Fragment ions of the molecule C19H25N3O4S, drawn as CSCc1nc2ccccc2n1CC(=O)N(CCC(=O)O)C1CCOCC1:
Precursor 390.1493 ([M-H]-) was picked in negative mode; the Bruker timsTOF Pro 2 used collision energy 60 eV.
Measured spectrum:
130.0552 | 12 [C8H6N2-] / 131.0622 | 12 [C8H7N2-] / 143.0616 | 11 [C9H7N2-] / 145.0779 | 5 [C9H9N2-] / 161.0177 | 100 [C8H5N2S-] / 170.0470 | 4 [C7H8NO4-] / 171.0561 | 6 [C10H7N2O-] / 172.0998 | 13 [C8H14NO3-] / 176.0363 | 14 / 176.0429 | 9 [C9H8N2S-]
Ion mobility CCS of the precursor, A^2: 204.8
